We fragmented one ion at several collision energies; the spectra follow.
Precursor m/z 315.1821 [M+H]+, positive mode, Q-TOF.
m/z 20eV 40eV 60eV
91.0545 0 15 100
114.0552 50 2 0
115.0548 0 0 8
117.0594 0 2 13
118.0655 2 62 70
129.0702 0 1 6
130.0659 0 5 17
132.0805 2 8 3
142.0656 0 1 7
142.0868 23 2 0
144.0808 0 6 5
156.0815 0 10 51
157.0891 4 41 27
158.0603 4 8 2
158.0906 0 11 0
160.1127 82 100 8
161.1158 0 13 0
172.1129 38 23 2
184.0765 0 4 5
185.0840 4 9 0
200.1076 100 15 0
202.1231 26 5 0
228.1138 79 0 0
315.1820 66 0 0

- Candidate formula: C17H22N4O2
- Best-matching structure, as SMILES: Cc1ccc(-n2nnc(C(=O)N3CCOCC3)c2C(C)C)cc1
